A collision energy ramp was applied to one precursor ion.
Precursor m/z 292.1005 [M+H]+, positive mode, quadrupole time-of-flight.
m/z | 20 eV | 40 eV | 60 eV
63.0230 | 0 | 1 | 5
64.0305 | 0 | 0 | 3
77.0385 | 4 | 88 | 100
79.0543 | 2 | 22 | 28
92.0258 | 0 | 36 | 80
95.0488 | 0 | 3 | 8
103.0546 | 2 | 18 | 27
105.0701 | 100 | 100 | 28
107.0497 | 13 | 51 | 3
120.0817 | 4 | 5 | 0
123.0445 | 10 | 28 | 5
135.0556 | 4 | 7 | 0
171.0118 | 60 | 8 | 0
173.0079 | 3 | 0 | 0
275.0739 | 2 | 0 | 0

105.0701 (C8H9+) is most intense at low collision energy but is overtaken by 77.0385 (C6H5+) at high collision energy.
- Which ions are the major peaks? 171.0118 C7H7O3S+, 107.0497 C7H7O+, 105.0701 C8H9+, 103.0546 C8H7+, 92.0258 C6H4O+, 79.0543 C6H7+, 77.0385 C6H5+
- Which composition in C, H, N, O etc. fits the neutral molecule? C15H17NO3S
- Propose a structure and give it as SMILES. COc1ccc(S(=O)(=O)NCCc2ccccc2)cc1
